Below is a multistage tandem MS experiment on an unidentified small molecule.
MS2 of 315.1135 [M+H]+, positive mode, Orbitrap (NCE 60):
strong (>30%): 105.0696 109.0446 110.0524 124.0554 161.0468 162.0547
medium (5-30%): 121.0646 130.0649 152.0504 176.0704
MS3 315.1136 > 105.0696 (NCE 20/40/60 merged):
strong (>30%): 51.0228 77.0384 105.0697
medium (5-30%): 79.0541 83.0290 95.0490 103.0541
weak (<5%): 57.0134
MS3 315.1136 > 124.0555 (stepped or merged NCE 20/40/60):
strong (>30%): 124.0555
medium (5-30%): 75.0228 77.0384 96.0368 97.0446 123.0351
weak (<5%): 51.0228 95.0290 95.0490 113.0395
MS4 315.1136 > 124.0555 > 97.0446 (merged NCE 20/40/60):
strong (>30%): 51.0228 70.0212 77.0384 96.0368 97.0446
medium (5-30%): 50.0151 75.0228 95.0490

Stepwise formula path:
C17H16FN2O3+ -(C9H7FN2O3)-> C8H9+
C17H16FN2O3+ -(C10H9NO3)-> C7H7FN+ -(CHN)-> C6H6F+
Formula	C17H15FN2O3
Smiles	O=C(COc1cccc2c1CCNC2=O)Nc1ccc(F)cc1
